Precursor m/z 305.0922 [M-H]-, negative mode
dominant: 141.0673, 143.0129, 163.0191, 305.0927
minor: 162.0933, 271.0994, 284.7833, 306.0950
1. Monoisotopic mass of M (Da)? 306.0991
2. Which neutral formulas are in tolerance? C13H14F4N2O2 (+1.1 ppm), C8H12F2N8O3 (-1.8 ppm), C16H19O4P (-8.6 ppm); 52 CHNOPSFCl formulas within 10 ppm
3. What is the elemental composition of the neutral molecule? C13H14F4N2O2
4. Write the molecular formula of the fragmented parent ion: C13H13F4N2O2-
5. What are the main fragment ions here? 141.0673 C6H9N2O2-
6. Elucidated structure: CC(C)(CNC(=O)c1cc(C(F)(F)F)ccc1F)C(N)=O
7. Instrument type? Bruker timsTOF Pro 2
8. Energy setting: 20 eV
9. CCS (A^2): 173.4
